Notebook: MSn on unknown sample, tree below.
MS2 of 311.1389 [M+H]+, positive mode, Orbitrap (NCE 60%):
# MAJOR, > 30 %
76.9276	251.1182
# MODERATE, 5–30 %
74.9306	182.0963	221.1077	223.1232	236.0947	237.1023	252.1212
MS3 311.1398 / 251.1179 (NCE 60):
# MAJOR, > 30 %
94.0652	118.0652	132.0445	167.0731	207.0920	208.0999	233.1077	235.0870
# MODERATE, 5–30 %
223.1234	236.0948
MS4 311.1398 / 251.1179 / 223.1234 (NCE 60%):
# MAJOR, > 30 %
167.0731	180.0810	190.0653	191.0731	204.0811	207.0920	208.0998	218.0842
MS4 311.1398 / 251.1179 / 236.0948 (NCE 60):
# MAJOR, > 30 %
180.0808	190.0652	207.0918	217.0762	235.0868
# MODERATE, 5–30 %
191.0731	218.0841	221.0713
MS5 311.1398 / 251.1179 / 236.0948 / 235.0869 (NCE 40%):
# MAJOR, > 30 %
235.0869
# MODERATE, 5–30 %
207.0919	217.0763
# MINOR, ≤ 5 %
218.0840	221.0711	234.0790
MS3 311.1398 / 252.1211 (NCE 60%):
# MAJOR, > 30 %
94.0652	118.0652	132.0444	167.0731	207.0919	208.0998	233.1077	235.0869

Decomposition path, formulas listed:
C18H19N2O3+, minus C2H4O2 gives C16H15N2O+, minus CO gives C15H15N2+
C18H19N2O3+, minus C2H4O2 gives C16H15N2O+, minus CH3 gives C15H12N2O+, minus H gives C15H11N2O+
Assigned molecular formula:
C18H18N2O3
Propose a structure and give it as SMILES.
Cc1[nH]c(C=C2C(=O)Nc3ccccc32)c(C)c1CCC(=O)O
Name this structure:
Orantinib
